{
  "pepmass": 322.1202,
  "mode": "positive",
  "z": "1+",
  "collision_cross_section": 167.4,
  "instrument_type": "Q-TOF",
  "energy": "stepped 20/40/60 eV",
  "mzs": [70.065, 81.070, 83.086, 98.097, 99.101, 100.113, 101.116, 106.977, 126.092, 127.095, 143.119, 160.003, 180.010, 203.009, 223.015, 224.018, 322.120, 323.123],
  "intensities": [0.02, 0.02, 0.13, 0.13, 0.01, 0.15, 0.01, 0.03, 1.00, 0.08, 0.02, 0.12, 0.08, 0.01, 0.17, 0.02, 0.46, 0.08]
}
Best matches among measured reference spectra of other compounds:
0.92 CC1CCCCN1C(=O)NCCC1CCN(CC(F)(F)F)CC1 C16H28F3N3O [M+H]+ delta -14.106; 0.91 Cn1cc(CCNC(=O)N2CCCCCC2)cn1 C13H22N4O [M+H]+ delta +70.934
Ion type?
[M+H]+
Possible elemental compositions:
C17H20ClNO3 (-0.8 ppm), C13H18F3N3OS (+2.0 ppm), C15H16F5NO (-7.1 ppm); 52 CHNOPSFCl formulas within 10 ppm
Neutral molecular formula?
C13H18F3N3OS
Determine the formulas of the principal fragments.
223.015 C7H6F3N2OS+, 126.092 C7H12NO+, 100.113 C6H14N+
Compound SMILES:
O=C(NCCc1nc(C(F)(F)F)cs1)N1CCCCCC1
Assigned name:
N-{2-[4-(trifluoromethyl)-1,3-thiazol-2-yl]ethyl}azepane-1-carboxamide
